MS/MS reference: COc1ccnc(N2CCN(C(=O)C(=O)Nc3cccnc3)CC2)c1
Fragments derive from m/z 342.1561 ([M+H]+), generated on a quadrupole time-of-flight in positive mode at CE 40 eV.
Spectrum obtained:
220.111 58
220.105 39
204.113 24 C11H14N3O+
194.128 65 C10H16N3O+
178.097 48 C9H12N3O+
177.105 53
151.087 322 C8H11N2O+
121.041 999 C6H5N2O+
